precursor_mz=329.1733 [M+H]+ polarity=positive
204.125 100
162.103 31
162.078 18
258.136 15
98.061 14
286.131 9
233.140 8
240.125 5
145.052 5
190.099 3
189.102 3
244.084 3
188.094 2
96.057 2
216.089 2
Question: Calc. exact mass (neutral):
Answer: 328.1648
Question: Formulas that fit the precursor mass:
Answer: C14H25N4O3P (-1.2 ppm), C14H29ClO6 (+2.3 ppm), C16H20N6O2 (+3.8 ppm), C12H26ClFN4O3 (-5.3 ppm), C15H27F3O2S (-7.2 ppm); 41 CHNOPSFCl formulas within 10 ppm
Question: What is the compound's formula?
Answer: C16H20N6O2
Question: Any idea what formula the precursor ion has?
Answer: C16H21N6O2+
Question: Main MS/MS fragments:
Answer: 286.131 C14H16N5O2+; 258.136 C13H16N5O+; 240.125 C13H14N5+; 233.140 C12H17N4O+; 204.125 C10H14N5+; 162.103 C9H12N3+; 162.078 C7H8N5+; 98.061 C5H8NO+
Question: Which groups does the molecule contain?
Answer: amide; lactam; pyrazole; pyrimidine
Question: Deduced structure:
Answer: N(C(=O)C1CC(=O)N(C)C1)c1cc(C(C)C)nn1-c1ncccn1
Question: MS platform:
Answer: Bruker timsTOF Pro 2
Question: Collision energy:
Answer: 40 eV
